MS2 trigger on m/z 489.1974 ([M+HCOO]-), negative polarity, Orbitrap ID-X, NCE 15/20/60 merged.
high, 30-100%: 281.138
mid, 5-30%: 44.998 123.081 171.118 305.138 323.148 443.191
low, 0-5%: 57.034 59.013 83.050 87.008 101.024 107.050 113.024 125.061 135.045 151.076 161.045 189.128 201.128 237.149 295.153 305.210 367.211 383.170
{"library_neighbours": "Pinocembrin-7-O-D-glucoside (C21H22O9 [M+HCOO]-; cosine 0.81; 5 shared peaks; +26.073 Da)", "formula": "C21H32O10", "fragments": "323.148 C17H23O6-; 281.138 C15H21O5-; 171.118 C13H15-", "rdbe": "6", "class": "Sesquiterpenoids", "smiles": "CC(C=CC1(O)C2(C)COC1(C)CC(O)C2)=CC(=O)OC1OC(CO)C(O)C(O)C1O"}
